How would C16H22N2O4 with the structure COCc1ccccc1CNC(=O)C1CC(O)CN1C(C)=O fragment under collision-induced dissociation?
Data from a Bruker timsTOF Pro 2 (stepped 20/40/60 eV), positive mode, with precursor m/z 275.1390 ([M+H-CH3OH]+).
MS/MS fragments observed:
m/z 86.060 = 100 (C4H8NO+) / 128.071 = 72 (C6H10NO2+) / 68.050 = 21 (C4H6N+) / 156.066 = 18 (C7H10NO3+) / 275.139 = 16 (C15H19N2O3+) / 93.071 = 6 (C7H9+) / 120.082 = 6 (C8H10N+) / 77.039 = 4 (C6H5+) / 91.054 = 4 (C7H7+) / 121.065 = 3 (C8H9O+) / 233.128 = 3 (C13H17N2O2+)
